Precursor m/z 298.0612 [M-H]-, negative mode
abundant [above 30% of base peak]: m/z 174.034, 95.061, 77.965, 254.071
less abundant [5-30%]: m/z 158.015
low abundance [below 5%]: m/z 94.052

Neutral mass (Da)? 299.0688
Which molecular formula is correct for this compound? C10H13N5O4S
Which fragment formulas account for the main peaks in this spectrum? 254.071 C9H12N5O2S-; 174.034 C5H8N3O2S-; 95.061 C5H7N2-; 77.965 NO2S-
Name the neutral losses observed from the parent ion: CO2 (carbon dioxide) to 254.071
Connectivity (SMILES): Cc1n[nH]c(C)c1S(=O)(=O)Nc1cc(C(=O)O)n(C)n1
Instrument: Bruker timsTOF Pro 2
Collision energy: stepped 20/40/60 eV
Collision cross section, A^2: 175.7
